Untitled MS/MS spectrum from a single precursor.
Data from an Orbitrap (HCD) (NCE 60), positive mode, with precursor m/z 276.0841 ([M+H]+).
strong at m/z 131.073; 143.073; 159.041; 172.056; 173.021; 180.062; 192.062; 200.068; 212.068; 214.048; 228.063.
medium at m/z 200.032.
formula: C12H12F3NO3
smiles: c1(C(=O)O)cc(C(F)(F)F)ccc1N1CCOCC1
